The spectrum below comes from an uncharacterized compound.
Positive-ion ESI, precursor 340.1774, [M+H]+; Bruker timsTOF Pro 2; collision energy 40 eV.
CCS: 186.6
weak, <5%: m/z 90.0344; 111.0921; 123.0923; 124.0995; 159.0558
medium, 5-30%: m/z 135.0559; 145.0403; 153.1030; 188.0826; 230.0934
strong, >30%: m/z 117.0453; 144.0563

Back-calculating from [M+H]+, 340.1774 - 1.0073 yields a neutral mass of 339.1701 Da.
Entry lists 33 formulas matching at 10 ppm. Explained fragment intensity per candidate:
C15H22FN5O3 -1.6 ppm, 98%
C18H21N5O2 +1.8 ppm, 99%
C16H26N3O3P -3.1 ppm, 96%
Candidate C18H21N5O2 preferred (+1.8 ppm, RDBE 11); candidates such as C15H22FN5O3 achieve the same coverage only with more heteroatom kinds.
MS2 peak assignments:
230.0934 C12H12N3O2+, loss of C6H10N2
188.0826 C10H10N3O+, loss of C8H12N2O
159.0558 C9H7N2O+, loss of C9H15N3O
153.1030 C8H13N2O+, loss of C10H9N3O
145.0403 C8H5N2O+, loss of C10H17N3O
144.0563 C8H6N3+, loss of C10H16N2O2
135.0559 C7H7N2O+, loss of C11H15N3O
123.0923 C7H11N2+, loss of C11H11N3O2
117.0453 C7H5N2+, loss of C11H17N3O2
Rough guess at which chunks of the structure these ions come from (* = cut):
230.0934 *C1COCCN1C(=O)c1ccc(C#N)c(C)n1
188.0826 *CCN(*)C(=O)c1ccc(C#N)c(C)n1
153.1030 *OCC(*)c1c(C)nn(C)c1C
145.0403 *C(=O)c1ccc(C#N)c(C)n1
What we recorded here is 2-methyl-6-[3-(1,3,5-trimethyl-1H-pyrazol-4-yl)morpholine-4-carbonyl]pyridine-3-carbonitrile, with formula C18H21N5O2 and SMILES C(#N)c1ccc(C(=O)N2CCOCC2c2c(C)nn(C)c2C)nc1C.
